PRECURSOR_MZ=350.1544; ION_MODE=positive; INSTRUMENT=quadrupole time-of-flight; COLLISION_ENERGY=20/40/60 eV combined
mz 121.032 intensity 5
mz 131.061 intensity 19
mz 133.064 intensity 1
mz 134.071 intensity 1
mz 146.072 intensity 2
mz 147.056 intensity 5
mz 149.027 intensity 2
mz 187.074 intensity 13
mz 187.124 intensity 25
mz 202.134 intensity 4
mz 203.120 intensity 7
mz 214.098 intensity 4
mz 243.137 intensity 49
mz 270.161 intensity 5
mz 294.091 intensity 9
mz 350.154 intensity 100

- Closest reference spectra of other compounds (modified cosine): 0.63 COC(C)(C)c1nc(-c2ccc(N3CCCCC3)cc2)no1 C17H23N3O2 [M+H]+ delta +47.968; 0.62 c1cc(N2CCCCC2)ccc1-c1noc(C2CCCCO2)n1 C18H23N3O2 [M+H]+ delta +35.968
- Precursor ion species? [M+H]+
- Possible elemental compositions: C17H23N3O3S (+3.2 ppm), C11H25F2N3O5S (-3.4 ppm), C18H24NO4P (+8.1 ppm); 58 CHNOPSFCl formulas within 10 ppm
- Formula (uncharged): C17H23N3O3S
- Main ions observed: 294.091 C13H16N3O3S+; 270.161 C16H20N3O+; 147.056 C8H7N2O+; 131.061 C8H7N2+; 121.032 C4H9O2S+
- List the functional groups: sulfone, aniline nitrogen, benzene ring, piperidine
- Annotated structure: O=S(C)(=O)CCCc1nc(-c2ccc(N3CCCCC3)cc2)no1
- What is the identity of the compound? 1-{4-[5-(3-methanesulfonylpropyl)-1,2,4-oxadiazol-3-yl]phenyl}piperidine
